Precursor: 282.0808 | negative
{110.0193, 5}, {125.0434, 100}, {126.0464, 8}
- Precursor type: [M-H]-
- What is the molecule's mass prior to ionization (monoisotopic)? 283.0878
- Deduce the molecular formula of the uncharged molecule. C13H17NO4S
- Annotated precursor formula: C13H16NO4S-
- Main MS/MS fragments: 125.0434 C7H9S-; 110.0193 C6H6S-
- What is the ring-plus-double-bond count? 6
- In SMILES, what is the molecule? CCc1sc(C(=O)N2CCOCC2C(=O)O)cc1C
- Instrument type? Bruker timsTOF Pro 2
- Which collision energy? 40 eV
- Collision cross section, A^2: 171.2
